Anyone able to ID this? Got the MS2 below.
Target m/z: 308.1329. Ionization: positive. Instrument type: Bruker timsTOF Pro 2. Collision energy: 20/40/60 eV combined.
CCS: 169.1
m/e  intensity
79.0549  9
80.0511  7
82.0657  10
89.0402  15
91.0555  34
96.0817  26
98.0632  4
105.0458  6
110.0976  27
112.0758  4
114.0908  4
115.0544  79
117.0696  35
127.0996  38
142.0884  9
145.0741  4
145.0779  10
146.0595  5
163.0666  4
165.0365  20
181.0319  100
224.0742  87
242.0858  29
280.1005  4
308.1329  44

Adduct [M+H]+ -> M = 308.1329 - 1.0073 = 307.1256 Da
Formula: C16H21NO3S, +4.6 ppm, RDBE 7 (one of 29 candidates at 10 ppm).
Subformula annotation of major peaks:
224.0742 C11H14NO2S+, loss of C5H8O
181.0319 C9H9O2S+, loss of C7H13NO
127.0996 C7H13NO+, loss of C9H9O2S
117.0696 C9H9+, loss of C7H13NO3S
115.0544 C9H7+, loss of C7H15NO3S
Cleavage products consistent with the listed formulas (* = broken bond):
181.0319 *S(=O)(=O)c1ccc(C2CC2)cc1
127.0996 *N1CCOCC2(CC2)C1
117.0696 *c1ccc(C2CC2)cc1
115.0544 *c1ccc(C2CC2)cc1
Name: 8-(4-cyclopropylbenzenesulfonyl)-5-oxa-8-azaspiro[2.6]nonane; Formula: C16H21NO3S; SMILES: O=S(=O)(c1ccc(C2CC2)cc1)N1CCOCC2(CC2)C1
